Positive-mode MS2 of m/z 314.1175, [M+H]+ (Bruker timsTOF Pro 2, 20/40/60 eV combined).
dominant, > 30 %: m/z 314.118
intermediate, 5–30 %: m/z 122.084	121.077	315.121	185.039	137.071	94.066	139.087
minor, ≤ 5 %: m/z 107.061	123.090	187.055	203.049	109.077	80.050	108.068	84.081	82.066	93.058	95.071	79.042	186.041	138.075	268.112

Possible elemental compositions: C12H17FN5O2P (-0.5 ppm), C13H19N3O4S (+1.9 ppm), C12H21ClFNO5 (+3.2 ppm), C16H15F4NO (+4.0 ppm), C14H20NO5P (+7.4 ppm); 46 CHNOPSFCl formulas within 10 ppm
Chemical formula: C13H19N3O4S
Can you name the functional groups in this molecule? carboxylic acid; sulfonamide; pyridine; piperidine
Can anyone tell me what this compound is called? 1-{[6-(dimethylamino)pyridin-3-yl]sulfonyl}piperidine-2-carboxylic acid
In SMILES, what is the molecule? CN(C)c1ccc(S(=O)(=O)N2CCCCC2C(=O)O)cn1
